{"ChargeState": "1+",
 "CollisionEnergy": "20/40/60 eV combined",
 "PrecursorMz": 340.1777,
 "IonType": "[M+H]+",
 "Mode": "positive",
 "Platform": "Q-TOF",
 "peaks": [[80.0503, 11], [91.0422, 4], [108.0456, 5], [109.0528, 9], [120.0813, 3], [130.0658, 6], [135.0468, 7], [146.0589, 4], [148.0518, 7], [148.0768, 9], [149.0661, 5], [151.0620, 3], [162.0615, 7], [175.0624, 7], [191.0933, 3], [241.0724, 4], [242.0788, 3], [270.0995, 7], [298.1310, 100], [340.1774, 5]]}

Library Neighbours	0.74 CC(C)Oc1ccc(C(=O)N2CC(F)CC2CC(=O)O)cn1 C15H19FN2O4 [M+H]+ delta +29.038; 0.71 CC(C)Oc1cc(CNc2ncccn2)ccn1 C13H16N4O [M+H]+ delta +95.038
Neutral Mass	339.1695
Formula	C18H21N5O2
Smiles	Cc1noc2ncnc(N(Cc3ccnc(OC(C)C)c3)C3CC3)c12
Name	N-cyclopropyl-3-methyl-N-{[2-(propan-2-yloxy)pyridin-4-yl]methyl}-[1,2]oxazolo[5,4-d]pyrimidin-4-amine
